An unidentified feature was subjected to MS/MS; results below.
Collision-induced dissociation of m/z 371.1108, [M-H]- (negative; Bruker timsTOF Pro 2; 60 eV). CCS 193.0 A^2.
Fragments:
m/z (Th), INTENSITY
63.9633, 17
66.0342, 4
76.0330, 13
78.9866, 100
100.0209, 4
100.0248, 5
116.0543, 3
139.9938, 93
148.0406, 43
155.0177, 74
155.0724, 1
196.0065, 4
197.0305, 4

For [M-H]- the neutral molecule weighs 371.1108 + 1.0073 = 372.1181.
Mass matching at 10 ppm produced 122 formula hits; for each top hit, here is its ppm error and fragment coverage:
C14H18F2N6O2S +0.2 ppm, 100%
C16H24N2O4S2 +0.9 ppm, 100%
C15H22FN4O2PS -1.2 ppm, 99%
C11H19F3N6O3S -2.9 ppm, 100%
Tied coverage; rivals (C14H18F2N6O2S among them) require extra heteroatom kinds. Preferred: C16H24N2O4S2, +0.9 ppm, RDBE 6.
Fragment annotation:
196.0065 C8H6NO3S-, loss of C8H17NOS
155.0177 C7H7O2S-, loss of C9H16N2O2S
139.9938 C6H4O2S-, loss of C10H19N2O2S
100.0248 C4H6NS-, loss of C12H17NO4S
78.9866 CH3O2S-, loss of C15H20N2O2S
76.0330 C6H4-, loss of C10H19N2O4S2
63.9633 O2S-, loss of C16H23N2O2S
Explained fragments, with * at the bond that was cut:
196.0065 *NC(=O)c1ccc(S(C)(=O)=O)cc1
155.0177 *c1ccc(S(C)(=O)=O)cc1
139.9938 *c1ccc(S(*)(=O)=O)cc1
78.9866 *S(C)(=O)=O
In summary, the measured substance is CC(C)(CNC(=O)c1ccc(S(C)(=O)=O)cc1)N1CCS(=O)CC1, of composition C16H24N2O4S2.
